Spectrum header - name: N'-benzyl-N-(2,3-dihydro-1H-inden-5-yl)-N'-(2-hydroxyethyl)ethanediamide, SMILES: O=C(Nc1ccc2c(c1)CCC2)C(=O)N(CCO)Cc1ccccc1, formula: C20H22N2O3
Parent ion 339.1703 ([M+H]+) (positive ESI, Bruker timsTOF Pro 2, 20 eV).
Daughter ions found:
strong (>30%): 91.055 [C7H7+] 321.161 [C20H21N2O2+]
medium (5-30%): 134.097 [C9H12N+] 224.144 234.129 247.108 [C13H15N2O3+] 261.124 [C14H17N2O3+]
weak (<5%): 339.171 [C20H23N2O3+]
CCS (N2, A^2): 188.8
